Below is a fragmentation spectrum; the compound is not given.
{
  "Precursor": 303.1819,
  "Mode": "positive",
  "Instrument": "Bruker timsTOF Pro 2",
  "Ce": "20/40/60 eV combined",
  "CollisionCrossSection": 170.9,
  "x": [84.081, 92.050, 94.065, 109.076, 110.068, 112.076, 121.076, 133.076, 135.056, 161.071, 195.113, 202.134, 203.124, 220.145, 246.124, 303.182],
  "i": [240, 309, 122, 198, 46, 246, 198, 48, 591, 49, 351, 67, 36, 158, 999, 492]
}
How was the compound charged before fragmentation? [M+H]+
Chemical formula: C16H22N4O2
Compound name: N1-cyclopropyl-N3-(5-methylpyridin-2-yl)piperidine-1,3-dicarboxamide
Compound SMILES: Cc1ccc(NC(=O)C2CCCN(C(=O)NC3CC3)C2)nc1
